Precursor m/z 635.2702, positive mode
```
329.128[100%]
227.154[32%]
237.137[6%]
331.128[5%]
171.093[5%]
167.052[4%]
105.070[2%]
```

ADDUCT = [2M+Na]+
FORMULA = C16H22N2O2S
FRAGMENTS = 227.154 C15H19N2+
SMILES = CC(C)CN(Cc1ccccc1C#N)C1CCS(=O)(=O)C1
INSTRUMENT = Bruker timsTOF Pro 2
COLLISION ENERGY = 60 eV
CCS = 253.0
